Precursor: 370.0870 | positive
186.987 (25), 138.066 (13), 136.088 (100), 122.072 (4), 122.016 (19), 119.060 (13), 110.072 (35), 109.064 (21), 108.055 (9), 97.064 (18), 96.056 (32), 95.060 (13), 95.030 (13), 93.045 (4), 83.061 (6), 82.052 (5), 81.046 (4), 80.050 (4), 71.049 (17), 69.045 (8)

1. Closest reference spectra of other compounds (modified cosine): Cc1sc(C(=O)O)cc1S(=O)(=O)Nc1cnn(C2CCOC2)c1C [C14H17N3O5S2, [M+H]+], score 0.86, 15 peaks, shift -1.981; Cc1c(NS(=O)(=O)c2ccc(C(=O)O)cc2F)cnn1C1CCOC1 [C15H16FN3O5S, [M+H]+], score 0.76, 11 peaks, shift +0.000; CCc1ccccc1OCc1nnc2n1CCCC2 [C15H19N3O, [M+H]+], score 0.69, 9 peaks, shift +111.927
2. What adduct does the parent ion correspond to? [M+H]+
3. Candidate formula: C15H16FN3O5S
4. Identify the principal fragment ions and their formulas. 186.987 C7H4FO3S+, 96.056 C4H6N3+, 71.049 C4H7O+
5. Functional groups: carboxylic acid, sulfonamide, benzene ring, pyrazole, aryl fluoride
6. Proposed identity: 3-fluoro-5-{[5-methyl-1-(oxolan-3-yl)-1H-pyrazol-4-yl]sulfamoyl}benzoic acid
7. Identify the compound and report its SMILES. Cc1c(NS(=O)(=O)c2cc(F)cc(C(=O)O)c2)cnn1C1CCOC1
8. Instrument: Bruker timsTOF Pro 2
9. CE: 60 eV
10. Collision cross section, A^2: 178.2
